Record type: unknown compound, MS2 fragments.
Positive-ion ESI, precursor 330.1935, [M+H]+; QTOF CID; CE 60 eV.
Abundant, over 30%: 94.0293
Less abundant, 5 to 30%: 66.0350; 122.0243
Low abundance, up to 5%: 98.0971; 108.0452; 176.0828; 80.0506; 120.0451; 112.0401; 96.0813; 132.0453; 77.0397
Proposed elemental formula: C17H23N5O2. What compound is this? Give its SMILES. CC(C)Oc1cccc(C(=O)N2CCCC(Cn3ccnn3)C2)n1. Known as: 2-(propan-2-yloxy)-6-{3-[(1H-1,2,3-triazol-1-yl)methyl]piperidine-1-carbonyl}pyridine.
